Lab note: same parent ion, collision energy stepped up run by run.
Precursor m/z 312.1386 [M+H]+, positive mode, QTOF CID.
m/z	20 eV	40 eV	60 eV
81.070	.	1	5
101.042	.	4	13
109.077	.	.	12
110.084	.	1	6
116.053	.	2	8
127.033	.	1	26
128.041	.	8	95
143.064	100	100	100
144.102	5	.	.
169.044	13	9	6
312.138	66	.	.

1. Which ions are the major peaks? 169.044 C7H9N2OS+; 143.064 C6H11N2S+; 128.041 C5H8N2S+; 127.033 C5H7N2S+; 109.077 C6H9N2+
2. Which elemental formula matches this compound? C14H21N3O3S
3. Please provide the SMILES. CCc1nc(NC(=O)NC2CCC(C(=O)O)CC2)sc1C
